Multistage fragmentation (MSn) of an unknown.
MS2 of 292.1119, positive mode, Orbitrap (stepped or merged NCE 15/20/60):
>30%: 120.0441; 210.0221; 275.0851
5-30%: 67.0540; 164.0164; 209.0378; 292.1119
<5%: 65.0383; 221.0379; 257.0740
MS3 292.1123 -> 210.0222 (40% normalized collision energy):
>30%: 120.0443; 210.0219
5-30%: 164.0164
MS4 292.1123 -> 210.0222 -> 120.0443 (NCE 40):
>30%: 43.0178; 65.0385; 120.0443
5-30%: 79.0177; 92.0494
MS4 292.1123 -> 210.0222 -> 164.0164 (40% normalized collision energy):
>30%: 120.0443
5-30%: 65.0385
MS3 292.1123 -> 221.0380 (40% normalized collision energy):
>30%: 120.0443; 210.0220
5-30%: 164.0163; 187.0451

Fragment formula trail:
C14H18N3O2S+ -(C4H9N)-> C10H9N2O2S+
Adduct: [M+H]+
Formula: C14H17N3O2S
Smiles: Cc1ccc(-c2nc(C(=O)NCC(N)C3CC3)cs2)o1
Name: N-(2-amino-2-cyclopropylethyl)-2-(5-methylfuran-2-yl)-1,3-thiazole-4-carboxamide
